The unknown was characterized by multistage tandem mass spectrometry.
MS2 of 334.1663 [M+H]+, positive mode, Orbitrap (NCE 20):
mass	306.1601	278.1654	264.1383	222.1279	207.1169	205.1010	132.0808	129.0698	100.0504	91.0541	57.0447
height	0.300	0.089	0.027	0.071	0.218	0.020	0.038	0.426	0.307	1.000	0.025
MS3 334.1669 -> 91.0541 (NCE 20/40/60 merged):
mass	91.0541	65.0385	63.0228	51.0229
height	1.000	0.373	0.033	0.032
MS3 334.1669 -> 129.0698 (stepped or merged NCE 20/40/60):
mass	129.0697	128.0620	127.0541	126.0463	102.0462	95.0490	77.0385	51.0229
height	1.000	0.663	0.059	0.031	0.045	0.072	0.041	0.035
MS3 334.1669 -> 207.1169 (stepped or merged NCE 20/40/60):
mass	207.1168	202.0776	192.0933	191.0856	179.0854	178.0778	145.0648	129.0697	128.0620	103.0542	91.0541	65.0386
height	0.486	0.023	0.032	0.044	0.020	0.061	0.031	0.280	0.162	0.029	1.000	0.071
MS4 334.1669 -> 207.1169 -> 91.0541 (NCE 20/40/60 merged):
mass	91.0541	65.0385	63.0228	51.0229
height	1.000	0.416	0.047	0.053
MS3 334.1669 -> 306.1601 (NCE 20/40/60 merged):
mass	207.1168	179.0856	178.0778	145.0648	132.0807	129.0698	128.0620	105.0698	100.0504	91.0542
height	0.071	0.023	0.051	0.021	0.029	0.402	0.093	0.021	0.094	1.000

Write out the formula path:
C19H20N5O+ -(C12H13N5O)-> C7H7+
C19H20N5O+ -(C9H11N5O)-> C10H9+
C19H20N5O+ -(C3H5N5O)-> C16H15+ -(C9H8)-> C7H7+
C19H20N5O+ -(N2)-> C19H20N3O+
{"formula": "C19H19N5O", "smiles": "O=C(Cn1cnnn1)N1CCc2ccccc2C1Cc1ccccc1"}
